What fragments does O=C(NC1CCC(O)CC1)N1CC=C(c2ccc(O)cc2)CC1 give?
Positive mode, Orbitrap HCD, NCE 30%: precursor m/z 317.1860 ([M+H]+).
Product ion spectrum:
[42.0337,27] C2H4N+
[56.0492,100] C3H6N+
[81.0695,9] C6H9+
[96.0804,17] C6H10N+
[107.0486,8] C7H7O+
[114.0909,25] C6H12NO+
[135.0550,8] C7H7N2O+
[137.0705,10] C7H9N2O+
[145.0642,5] C10H9O+
[147.0800,49] C10H11O+
[159.0801,19] C11H11O+
[171.1125,27] C8H15N2O2+
[176.1066,33] C11H14NO+
[202.0856,15] C12H12NO2+
[236.0376,5]
